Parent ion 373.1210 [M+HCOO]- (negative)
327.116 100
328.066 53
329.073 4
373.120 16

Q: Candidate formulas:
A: C18H17FN2O3 (+1.5 ppm), C10H24N4O4S2 (-3.4 ppm), C9H22FN6O2PS (-5.7 ppm), C11H14F2N8O2 (+6.2 ppm); 58 CHNOPSFCl formulas within 10 ppm
Q: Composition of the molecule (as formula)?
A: C18H17FN2O3
Q: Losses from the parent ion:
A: CH2O2 (formic acid from the adduct) to 327.116
Q: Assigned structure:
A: O=C(CN1C(=O)C2C3C=CC(C3)C2C1=O)NCc1cccc(F)c1
Q: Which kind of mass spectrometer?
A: Bruker timsTOF Pro 2
Q: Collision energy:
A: 20 eV
Q: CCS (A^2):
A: 186.2
